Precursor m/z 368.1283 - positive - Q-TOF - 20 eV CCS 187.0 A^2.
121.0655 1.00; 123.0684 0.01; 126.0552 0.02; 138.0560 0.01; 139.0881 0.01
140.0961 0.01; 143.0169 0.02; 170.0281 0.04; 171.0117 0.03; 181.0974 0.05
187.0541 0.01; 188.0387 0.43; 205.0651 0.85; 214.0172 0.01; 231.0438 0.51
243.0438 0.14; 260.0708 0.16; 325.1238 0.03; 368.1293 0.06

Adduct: [M+H]+
Candidate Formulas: C12H24ClF2NO7 (+0.2 ppm), C16H21N3O5S (+2.3 ppm), C10H19F5N5O2P (+3.7 ppm); 96 CHNOPSFCl formulas within 10 ppm
Formula: C16H21N3O5S
Fragments: 260.0708 C9H14N3O4S+, 188.0387 C7H10NO3S+, 121.0655 C8H9O+
Smiles: COc1ccc(CNC(=O)N2CC3(C2)C(C(N)=O)CCS3(=O)=O)cc1
